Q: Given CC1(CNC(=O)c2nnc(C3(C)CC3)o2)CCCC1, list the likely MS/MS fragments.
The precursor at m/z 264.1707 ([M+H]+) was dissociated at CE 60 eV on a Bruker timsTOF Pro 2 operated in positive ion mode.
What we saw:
strong (>30%): 80.050 82.053 83.050 97.076 125.072
medium (5-30%): 65.040 67.054 70.066 81.045 85.041 95.060 97.101
Ion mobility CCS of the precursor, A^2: 170.8
